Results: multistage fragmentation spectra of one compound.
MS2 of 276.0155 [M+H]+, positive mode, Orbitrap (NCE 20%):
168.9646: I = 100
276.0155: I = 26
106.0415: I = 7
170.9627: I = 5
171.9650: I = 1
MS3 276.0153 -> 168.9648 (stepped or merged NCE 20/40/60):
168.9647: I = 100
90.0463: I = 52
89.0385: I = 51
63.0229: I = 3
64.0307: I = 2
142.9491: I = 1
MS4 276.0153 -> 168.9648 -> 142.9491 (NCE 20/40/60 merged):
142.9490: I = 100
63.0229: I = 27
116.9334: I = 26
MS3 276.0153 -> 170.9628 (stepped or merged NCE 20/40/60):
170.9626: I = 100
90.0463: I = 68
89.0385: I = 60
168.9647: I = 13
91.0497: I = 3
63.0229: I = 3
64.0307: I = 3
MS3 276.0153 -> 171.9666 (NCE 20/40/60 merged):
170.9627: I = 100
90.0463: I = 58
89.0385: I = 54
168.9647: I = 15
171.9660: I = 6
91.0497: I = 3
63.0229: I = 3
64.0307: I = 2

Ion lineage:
C11H16BrClN+ -(C4H10ClN)-> C7H6Br+ -(C2H2)-> C5H4Br+
{"formula": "C11H15BrClN", "class": "Phenylmethylamines", "smiles": "c1(CN(CC)CCCl)ccccc1Br", "name": "DSP 4"}
